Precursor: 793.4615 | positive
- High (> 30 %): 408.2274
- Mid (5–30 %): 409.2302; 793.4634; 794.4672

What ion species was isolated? [2M+Na]+
What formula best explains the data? C22H31N3O3
Rings/DBs: 9
Instrument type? Bruker timsTOF Pro 2
CE: 20 eV
Collision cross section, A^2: 281.7
